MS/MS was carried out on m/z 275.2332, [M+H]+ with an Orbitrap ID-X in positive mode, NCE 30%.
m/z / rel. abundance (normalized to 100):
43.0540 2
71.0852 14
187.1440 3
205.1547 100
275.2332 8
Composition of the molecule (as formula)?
C14H30N2O3
Notes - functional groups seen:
alcohol, tertiary amine, piperazine
Annotation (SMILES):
CCC(C)(C)OCC(O)CN1CCN(CCO)CC1
